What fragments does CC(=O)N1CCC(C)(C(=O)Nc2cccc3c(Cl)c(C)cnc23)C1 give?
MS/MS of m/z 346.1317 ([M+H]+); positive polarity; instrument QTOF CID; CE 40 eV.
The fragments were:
- Tall (> 30 %): 84.081 [C5H10N+]
- Medium (5–30 %): 126.092 [C7H12NO+]	205.053 [C11H10ClN2+]
- Short (≤ 5 %): 82.066 [C5H8N+]	193.054 [C10H10ClN2+]	203.037 [C11H8ClN2+]	286.111 [C16H17ClN3+]	328.121 [C18H19ClN3O+]
CCS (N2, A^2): 175.0
